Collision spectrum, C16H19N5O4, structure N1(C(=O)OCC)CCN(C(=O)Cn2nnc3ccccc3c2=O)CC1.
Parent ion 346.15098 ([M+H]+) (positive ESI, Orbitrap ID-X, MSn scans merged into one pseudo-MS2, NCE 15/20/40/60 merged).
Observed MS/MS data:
high, over 30%:
70.06494 [C4H8N+] 83.06012 [C4H7N2+] 132.04425 134.05988 143.08139 [C6H11N2O2+] 171.11273 [C8H15N2O2+] 199.10759 [C9H15N2O3+] 318.14462
mid, 5 to 30%:
42.03378 [C2H4N+] 51.02284 [C4H3+] 56.04935 [C3H6N+] 77.03841 [C6H5+] 95.04888 [C6H7O+] 97.07585 [C5H9N2+] 99.09151 [C5H11N2+] 105.03327 106.06493 150.05484 157.09704 [C7H13N2O2+] 290.15018
